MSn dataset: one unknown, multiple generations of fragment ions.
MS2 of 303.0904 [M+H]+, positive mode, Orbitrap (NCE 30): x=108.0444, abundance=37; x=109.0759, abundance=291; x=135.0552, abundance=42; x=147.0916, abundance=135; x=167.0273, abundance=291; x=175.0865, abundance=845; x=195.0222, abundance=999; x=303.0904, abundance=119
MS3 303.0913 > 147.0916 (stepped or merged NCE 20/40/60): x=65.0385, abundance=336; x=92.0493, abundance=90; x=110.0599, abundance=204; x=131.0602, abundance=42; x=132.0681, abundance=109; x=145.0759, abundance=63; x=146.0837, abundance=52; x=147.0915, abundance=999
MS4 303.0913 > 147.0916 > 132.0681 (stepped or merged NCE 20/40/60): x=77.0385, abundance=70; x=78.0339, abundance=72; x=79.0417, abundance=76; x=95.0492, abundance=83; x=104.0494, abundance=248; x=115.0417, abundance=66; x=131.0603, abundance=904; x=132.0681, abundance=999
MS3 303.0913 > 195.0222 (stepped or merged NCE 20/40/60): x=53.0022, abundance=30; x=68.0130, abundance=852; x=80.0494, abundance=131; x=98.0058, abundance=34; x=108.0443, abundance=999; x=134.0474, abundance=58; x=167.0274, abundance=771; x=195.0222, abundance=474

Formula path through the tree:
C14H15N4O2S+ -(C5H4N2O2S)-> C9H11N2+ -(CH3)-> C8H8N2+
C14H15N4O2S+ -(C6H8N2)-> C8H7N2O2S+
Elemental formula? C14H14N4O2S. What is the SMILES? Cc1ccnc(NC(=O)CC2CSc3nccc(=O)n32)c1.
